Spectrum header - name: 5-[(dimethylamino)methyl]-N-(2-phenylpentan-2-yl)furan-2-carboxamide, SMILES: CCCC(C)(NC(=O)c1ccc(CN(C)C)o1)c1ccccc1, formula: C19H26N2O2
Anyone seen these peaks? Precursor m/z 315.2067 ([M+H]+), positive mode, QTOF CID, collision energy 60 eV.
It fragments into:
| 68.0499 | 0.07 | C4H6N+
| 77.0388 | 0.18 | C6H5+
| 78.0342 | 0.04 | C5H4N+
| 79.0182 | 0.67 | C5H3O+
| 79.0547 | 0.16 | C6H7+
| 81.0338 | 0.22 | C5H5O+
| 91.0544 | 1.00 |
| 96.0445 | 0.33 | C5H6NO+
| 103.0548 | 0.17 | C8H7+
| 105.0336 | 0.13 | C7H5O+
| 105.0702 | 0.99 | C8H9+
| 124.0388 | 0.13 | C6H6NO2+
| 127.0544 | 0.26 | C10H7+
| 128.0618 | 0.57 | C10H8+
| 129.0691 | 0.28 | C10H9+
| 157.0649 | 0.36 | C11H9O+
CCS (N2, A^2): 184.1
